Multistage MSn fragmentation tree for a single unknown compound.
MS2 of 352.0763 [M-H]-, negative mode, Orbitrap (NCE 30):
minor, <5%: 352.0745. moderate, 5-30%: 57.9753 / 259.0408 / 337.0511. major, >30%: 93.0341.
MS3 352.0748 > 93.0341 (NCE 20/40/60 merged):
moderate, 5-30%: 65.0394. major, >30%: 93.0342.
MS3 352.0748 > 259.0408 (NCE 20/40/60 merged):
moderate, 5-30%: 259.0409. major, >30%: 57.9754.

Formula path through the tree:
C18H14N3O3S- -(C12H9N3O2S)-> C6H5O-
Suggest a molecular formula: C18H15N3O3S. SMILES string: COc1ccc(O)c(-c2csc3nc(COc4ccccc4)nn23)c1.
